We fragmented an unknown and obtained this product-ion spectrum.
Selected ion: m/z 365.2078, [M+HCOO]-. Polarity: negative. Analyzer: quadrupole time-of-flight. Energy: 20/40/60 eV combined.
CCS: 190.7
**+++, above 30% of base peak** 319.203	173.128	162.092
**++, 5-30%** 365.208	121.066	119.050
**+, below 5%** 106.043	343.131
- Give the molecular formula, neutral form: C18H28N2O3
- Annotation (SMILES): C1Oc2ccccc2C1C(C)NC(=O)NC(CCO)C(C)(C)C
